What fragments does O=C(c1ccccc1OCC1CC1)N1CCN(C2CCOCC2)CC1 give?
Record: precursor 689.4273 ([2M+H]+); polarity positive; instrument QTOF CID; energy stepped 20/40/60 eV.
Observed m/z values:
121.029 5% C7H5O2+; 147.081 2% C10H11O+; 171.149 21% C9H19N2O+; 175.076 5% C11H11O2+; 291.171 33% C16H23N2O3+; 345.218 100% C20H29N2O3+
CCS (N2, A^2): 271.0
